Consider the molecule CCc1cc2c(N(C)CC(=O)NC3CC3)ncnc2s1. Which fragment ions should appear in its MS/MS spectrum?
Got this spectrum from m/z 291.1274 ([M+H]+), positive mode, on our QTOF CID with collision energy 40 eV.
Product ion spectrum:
msms = {149.0174: 22, 163.0332: 94, 164.0407: 210, 165.0447: 143, 166.0433: 32, 173.0953: 22, 177.0385: 47, 178.0511: 84, 179.0571: 53, 191.0531: 37, 192.0598: 999, 194.0671: 133, 206.0755: 389, 208.0794: 54, 234.0707: 27, 291.1272: 63}
